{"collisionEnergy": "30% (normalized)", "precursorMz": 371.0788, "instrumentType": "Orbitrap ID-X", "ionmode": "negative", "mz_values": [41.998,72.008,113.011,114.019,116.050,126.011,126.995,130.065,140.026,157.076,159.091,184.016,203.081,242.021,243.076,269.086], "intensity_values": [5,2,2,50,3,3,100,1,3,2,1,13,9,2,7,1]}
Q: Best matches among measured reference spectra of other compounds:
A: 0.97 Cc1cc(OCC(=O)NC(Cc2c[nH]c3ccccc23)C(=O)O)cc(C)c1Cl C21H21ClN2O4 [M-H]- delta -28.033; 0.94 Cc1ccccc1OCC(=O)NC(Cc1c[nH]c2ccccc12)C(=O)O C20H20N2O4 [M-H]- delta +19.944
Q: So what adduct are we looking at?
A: [M-H]-
Q: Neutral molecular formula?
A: C19H17ClN2O4
Q: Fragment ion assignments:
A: 243.076 C13H11N2O3-, 203.081 C11H11N2O2-, 184.016 C8H7ClNO2-, 126.995 C6H4ClO-, 116.050 C8H6N-, 114.019 C4H4NO3-, 41.998 CNO-
Q: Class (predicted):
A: Amino acids, peptides, and analogues
Q: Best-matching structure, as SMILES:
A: O=C(COc1ccc(Cl)cc1)NC(Cc1c[nH]c2ccccc12)C(=O)O
